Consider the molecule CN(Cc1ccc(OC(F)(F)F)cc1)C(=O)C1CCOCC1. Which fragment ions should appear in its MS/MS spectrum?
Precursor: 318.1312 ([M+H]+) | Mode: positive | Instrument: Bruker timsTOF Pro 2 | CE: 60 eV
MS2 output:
m/z 68.995 ... 18 [CF3+], 83.030 ... 9, 109.046 ... 61, 127.036 ... 4, 175.037 ... 100 [C8H6F3O+].
Ion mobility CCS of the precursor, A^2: 170.2
